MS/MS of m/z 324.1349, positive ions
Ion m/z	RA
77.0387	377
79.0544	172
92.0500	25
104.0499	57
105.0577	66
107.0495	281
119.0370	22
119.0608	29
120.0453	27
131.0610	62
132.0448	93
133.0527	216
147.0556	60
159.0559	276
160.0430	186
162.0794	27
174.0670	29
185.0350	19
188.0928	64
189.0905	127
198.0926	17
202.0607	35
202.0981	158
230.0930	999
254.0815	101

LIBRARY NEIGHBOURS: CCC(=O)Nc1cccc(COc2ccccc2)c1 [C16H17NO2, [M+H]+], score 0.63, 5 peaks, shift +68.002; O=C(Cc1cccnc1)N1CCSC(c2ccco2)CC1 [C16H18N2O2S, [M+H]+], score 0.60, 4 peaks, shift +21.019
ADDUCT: [M+H]+
FORMULA: C18H17N3O3
FRAGMENTS: 230.0930 C12H12N3O2+; 202.0981 C11H12N3O+; 159.0559 C9H7N2O+; 133.0527 C8H7NO+; 132.0448 C8H6NO+; 107.0495 C7H7O+; 79.0544 C6H7+; 77.0387 C6H5+
DIAGNOSTIC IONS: 77.0387 = phenyl
SMILES: CCc1nnc(-c2cccc(NC(=O)COc3ccccc3)c2)o1
INSTRUMENT: Bruker timsTOF Pro 2
COLLISION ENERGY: 40 eV
CCS: 185.8
